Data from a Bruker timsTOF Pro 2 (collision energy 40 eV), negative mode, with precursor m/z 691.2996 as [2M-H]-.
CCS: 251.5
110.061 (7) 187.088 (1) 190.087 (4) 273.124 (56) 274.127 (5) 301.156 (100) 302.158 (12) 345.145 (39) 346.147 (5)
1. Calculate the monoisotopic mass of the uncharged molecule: 346.1529
2. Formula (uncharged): C18H22N2O5
3. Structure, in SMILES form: CCOc1ccccc1C(=O)N1CCN(C(=O)C2(C(=O)O)CC2)CC1
